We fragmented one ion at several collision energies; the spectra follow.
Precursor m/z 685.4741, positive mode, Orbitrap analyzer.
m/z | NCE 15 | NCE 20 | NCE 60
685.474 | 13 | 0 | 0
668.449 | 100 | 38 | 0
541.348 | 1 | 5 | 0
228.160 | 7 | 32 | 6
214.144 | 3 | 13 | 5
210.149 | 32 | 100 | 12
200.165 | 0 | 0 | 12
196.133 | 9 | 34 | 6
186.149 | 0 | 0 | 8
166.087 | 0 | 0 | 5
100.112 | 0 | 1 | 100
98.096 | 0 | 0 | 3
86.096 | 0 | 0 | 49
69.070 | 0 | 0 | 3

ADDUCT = [M+NH4]+
FORMULA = C35H61N3O9
CLASS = Organic acids and derivatives > Peptidomimetics > Depsipeptides
SMILES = CCC(C)C1C(=O)OC(C(C)C)C(=O)N(C)C(C(C)C)C(=O)OC(C(C)C)C(=O)N(C)C(C(C)C)C(=O)OC(CC(C)C)C(=O)N1C
